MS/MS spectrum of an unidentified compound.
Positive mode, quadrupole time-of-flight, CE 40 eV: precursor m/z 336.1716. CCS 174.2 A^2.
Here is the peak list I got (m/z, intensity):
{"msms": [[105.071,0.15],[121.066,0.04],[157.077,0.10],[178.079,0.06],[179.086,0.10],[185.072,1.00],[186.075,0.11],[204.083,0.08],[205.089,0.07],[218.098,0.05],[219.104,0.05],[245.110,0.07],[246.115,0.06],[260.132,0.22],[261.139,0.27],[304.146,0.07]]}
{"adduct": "[M+H]+", "formula": "C20H21N3O2", "smiles": "COCc1cccc(CNC(=O)c2ccc(-n3nccc3C)cc2)c1"}
